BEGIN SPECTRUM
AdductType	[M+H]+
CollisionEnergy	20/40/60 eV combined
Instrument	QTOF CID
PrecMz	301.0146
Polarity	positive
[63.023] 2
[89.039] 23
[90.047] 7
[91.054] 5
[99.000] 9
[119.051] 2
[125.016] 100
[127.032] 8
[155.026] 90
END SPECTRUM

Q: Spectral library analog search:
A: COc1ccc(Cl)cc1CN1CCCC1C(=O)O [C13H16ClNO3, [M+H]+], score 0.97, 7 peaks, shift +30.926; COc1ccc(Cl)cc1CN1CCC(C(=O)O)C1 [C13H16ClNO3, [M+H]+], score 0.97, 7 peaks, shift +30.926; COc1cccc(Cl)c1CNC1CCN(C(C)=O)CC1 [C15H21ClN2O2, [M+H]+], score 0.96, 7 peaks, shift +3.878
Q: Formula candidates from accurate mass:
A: C7H13Cl2F3N2OS (-1.5 ppm), C12H10Cl2N2O3 (+1.6 ppm), C18H5ClN2O (-5.7 ppm), C15H6ClFN2O2 (-9.5 ppm); 78 CHNOPSFCl formulas within 10 ppm
Q: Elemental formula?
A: C12H10Cl2N2O3
Q: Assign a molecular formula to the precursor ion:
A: C12H11Cl2N2O3+
Q: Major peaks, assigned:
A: 155.026 C8H8ClO+; 127.032 C7H8Cl+; 125.016 C7H6Cl+; 99.000 C5H4Cl+; 89.039 C7H5+
Q: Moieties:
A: methoxy; benzene ring; pyrimidine; aryl chloride
Q: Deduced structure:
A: O(C)c1cccc(Cl)c1Cn1cc(Cl)c(=O)[nH]c1=O
